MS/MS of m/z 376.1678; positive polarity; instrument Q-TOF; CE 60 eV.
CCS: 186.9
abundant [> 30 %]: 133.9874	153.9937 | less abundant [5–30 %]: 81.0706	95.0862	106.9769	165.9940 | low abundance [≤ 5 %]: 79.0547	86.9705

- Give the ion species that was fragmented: [M+H]+
- Possible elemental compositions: C17H24F3N3OS (+3.5 ppm), C15H27ClN5O2P (+3.8 ppm), C16H26FN3O4S (-6.1 ppm), C17H30NO4PS (-7.4 ppm), C13H27ClFN3O6 (+8.7 ppm); 84 CHNOPSFCl formulas within 10 ppm
- Give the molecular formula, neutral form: C17H24F3N3OS
- Molecular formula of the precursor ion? C17H25F3N3OS+
- What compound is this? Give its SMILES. CN(Cc1nc(C(F)(F)F)cs1)C(=O)NC1CCCC12CCCCC2
